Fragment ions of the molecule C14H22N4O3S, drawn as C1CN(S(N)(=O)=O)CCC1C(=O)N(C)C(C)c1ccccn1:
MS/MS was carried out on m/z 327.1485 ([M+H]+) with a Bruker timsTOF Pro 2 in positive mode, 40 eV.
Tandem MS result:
[78.0347, 6],[80.0504, 4],[82.0660, 7],[84.0816, 20],[106.0658, 100],[109.0074, 5],[112.0763, 5],[137.1078, 33],[146.0278, 3],[163.0541, 33],[177.0693, 3],[191.0490, 4],[205.0649, 2]
CCS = 167.9
